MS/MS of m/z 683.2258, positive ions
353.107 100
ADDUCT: [2M+Na]+
NEUTRAL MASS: 330.1180
FORMULA: C18H16F2N2O2
RDBE: 11
INSTRUMENT: Bruker timsTOF Pro 2
COLLISION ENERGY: 20 eV
CCS: 251.5
